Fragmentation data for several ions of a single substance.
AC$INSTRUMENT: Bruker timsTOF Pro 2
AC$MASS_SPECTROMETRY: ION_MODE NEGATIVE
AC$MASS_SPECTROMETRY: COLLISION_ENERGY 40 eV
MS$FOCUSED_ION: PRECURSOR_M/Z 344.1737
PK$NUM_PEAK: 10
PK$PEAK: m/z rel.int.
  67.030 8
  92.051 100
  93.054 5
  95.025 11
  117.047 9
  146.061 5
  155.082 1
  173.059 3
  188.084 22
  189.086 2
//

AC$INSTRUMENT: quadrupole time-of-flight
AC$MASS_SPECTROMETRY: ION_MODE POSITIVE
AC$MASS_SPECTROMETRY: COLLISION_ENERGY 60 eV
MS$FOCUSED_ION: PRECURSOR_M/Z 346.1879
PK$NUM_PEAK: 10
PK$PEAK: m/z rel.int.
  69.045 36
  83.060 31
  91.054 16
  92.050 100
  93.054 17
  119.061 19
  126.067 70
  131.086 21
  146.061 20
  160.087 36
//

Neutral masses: 345.1810 from 344.1737 as [M-H]-, 345.1806 from 346.1879 as [M+H]+.
{"formula": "C17H23N5O3", "fragments": "from the [M+H]+ precursor, 160.087 C9H10N3+; 126.067 C5H8N3O+; 92.050 C6H6N+; 83.060 C4H7N2+; 69.045 C3H5N2+", "smiles": "CC1NC(C(=O)NCC(=O)NC(C)(C)C)=NN(c2ccccc2)C1=O"}
